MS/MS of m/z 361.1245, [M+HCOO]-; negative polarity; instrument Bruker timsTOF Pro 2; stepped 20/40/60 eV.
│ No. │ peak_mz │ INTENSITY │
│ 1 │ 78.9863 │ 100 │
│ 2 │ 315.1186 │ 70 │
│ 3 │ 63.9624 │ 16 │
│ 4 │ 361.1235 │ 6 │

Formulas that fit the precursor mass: C11H22F2N2O4S (-1.7 ppm), C14H21FN2O3S (+1.9 ppm), C9H25ClN6S2 (-2.4 ppm), C13H26ClFO3S (-3.9 ppm), C10H20F3N4O2P (-4.1 ppm); 51 CHNOPSFCl formulas within 10 ppm. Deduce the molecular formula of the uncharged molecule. C14H21FN2O3S. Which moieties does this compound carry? sulfone, urea, benzene ring, aryl fluoride. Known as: 1-[(3-fluoro-4-methylphenyl)methyl]-3-(4-methanesulfonylbutan-2-yl)urea. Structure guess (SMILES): Cc1ccc(CNC(=O)NC(C)CCS(C)(=O)=O)cc1F.
